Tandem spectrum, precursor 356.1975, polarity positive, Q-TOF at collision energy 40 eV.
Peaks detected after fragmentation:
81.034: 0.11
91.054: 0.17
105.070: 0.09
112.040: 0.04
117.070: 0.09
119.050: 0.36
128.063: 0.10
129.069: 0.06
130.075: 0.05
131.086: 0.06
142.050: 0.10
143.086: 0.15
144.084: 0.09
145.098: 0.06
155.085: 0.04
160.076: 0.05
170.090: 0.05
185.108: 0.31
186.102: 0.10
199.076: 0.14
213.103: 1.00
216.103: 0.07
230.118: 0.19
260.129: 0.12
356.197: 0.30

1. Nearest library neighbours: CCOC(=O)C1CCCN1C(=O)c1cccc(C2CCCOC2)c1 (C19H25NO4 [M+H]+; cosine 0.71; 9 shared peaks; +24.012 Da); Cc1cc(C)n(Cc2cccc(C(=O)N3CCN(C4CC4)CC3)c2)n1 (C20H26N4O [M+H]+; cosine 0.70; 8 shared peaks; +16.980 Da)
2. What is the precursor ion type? [M+H]+
3. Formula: C20H25N3O3
4. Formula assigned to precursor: C20H26N3O3+
5. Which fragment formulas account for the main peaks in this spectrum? 213.103 C13H13N2O+, 185.108 C12H13N2+, 119.050 C8H7O+
6. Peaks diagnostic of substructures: 91.054 = benzyl/tropylium
7. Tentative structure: n1(Cc2cccc(C(=O)N3CCOCC34CCOC4)c2)nc(C)cc1C
